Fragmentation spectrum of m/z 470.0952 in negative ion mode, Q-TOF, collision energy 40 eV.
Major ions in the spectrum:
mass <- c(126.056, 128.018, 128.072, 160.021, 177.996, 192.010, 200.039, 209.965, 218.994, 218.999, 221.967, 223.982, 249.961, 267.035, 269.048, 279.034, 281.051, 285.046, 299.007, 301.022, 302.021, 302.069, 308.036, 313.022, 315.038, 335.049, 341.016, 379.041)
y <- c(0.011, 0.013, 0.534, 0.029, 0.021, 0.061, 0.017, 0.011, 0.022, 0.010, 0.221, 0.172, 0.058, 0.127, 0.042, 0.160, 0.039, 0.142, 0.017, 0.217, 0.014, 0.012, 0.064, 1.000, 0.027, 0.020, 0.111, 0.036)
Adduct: [M-H]-
Neutral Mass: 471.1020
Precursor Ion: C23H21ClN3O4S-
Fragments: 341.016 C17H10ClN2O2S-; 313.022 C16H10ClN2OS-; 301.022 C15H10ClN2OS-; 221.967 C9H3ClN2OS-; 128.072 C6H10NO2-
Formula: C23H22ClN3O4S
Rdbe: 14
Groups: carboxylic acid, amide, thioether, benzene ring, piperidine, pyrimidine, aryl chloride
Smiles: O=C(O)C1CCN(C(=O)CSc2nc3cc(Cl)ccc3c(=O)n2Cc2ccccc2)CC1
